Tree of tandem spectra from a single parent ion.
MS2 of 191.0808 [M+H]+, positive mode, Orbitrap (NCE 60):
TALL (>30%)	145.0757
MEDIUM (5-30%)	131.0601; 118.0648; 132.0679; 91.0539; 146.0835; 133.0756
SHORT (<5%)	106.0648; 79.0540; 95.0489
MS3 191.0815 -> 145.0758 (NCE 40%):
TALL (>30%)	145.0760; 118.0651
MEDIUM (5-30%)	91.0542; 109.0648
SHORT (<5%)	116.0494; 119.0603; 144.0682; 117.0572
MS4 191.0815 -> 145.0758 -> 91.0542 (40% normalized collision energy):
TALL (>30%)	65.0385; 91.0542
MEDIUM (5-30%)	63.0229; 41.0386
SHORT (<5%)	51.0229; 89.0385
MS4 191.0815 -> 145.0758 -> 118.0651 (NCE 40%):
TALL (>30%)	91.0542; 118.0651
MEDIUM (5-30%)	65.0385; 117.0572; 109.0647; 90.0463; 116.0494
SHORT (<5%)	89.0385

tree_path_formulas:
C10H11N2O2+ -(CH2O2)-> C9H9N2+ -(C2H2N2)-> C7H7+
C10H11N2O2+ -(CH2O2)-> C9H9N2+ -(CHN)-> C8H8N+
formula: C10H10N2O2
smiles: Cc1ccc2c(c1)ncn2CC(=O)O
